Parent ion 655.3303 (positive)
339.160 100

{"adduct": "[2M+Na]+", "neutral_mass": "316.1699", "formula": "C17H21FN4O", "instrument": "Bruker timsTOF Pro 2", "collision_energy": "40 eV", "ccs": "232.2"}
